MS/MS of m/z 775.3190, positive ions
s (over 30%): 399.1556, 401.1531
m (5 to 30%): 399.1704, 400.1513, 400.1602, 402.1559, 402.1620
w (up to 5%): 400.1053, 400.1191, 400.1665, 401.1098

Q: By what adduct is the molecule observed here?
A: [2M+Na]+
Q: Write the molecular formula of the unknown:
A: C19H25ClN4O2
Q: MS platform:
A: Bruker timsTOF Pro 2
Q: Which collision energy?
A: 40 eV
Q: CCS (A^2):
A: 279.1
